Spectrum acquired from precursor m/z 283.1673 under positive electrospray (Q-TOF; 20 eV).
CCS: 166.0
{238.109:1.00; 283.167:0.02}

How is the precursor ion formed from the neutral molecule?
[M+H]+
Formula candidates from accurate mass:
C12H27O5P (+1.5 ppm), C12H19FN6O (-1.5 ppm), C15H18N6 (+2.6 ppm); 18 CHNOPSFCl formulas within 10 ppm
Which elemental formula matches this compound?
C15H18N6
Formula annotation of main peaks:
238.109 C13H12N5+
Structure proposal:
CN(C)C(CNc1ncnc2[nH]ncc12)c1ccccc1
